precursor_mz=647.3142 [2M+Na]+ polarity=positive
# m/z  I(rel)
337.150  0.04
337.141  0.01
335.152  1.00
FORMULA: C14H24N4O2S
INSTRUMENT: Bruker timsTOF Pro 2
COLLISION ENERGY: 40 eV
CCS: 246.8
